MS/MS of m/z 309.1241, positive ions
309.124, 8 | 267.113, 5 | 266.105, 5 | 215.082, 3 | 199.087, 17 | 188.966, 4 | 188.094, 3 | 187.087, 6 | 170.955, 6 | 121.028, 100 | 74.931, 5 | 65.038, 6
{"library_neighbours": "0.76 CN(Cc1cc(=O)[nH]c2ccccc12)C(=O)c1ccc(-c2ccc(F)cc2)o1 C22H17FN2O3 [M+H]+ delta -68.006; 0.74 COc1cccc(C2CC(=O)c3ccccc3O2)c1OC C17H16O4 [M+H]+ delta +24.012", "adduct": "[M+H]+", "neutral_mass": "308.1161", "formula": "C18H16N2O3", "smiles": "o1cccc1C1CC(=O)c2cnn(-c3ccc(OC)cc3)c2C1", "name": "6-(2-furyl)-1-(4-methoxyphenyl)-1,5,6,7-tetrahydro-4H-indazol-4-one", "instrument": "Orbitrap ID-X", "collision_energy": "NCE 45%"}
